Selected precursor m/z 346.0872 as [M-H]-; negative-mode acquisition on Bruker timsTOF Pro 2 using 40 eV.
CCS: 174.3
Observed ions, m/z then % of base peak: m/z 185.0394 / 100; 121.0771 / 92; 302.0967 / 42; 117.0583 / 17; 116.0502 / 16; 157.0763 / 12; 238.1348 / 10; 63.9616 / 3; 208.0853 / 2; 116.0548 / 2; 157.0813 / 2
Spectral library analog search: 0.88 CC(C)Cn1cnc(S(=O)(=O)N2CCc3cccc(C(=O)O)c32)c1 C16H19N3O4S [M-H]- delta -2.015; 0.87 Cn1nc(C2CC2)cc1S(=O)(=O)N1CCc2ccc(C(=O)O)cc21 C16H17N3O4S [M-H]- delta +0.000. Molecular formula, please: C16H17N3O4S. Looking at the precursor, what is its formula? C16H16N3O4S-. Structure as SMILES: O=C(O)c1cccc2c1N(S(=O)(=O)c1cn3c(n1)CCCC3)CC2.
